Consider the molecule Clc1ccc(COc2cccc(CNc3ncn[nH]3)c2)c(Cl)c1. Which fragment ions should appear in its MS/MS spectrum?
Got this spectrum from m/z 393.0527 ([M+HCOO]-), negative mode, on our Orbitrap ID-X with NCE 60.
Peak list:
ABUNDANT (30-100%): 82.028 [C2H2N4-] | LESS ABUNDANT (5-30%): 188.071	187.063 [C9H7N4O-]	44.998 | LOW ABUNDANCE (0-5%): 201.079 [C10H9N4O-]	95.036 [C3H3N4-]	83.036 [C2H3N4-]
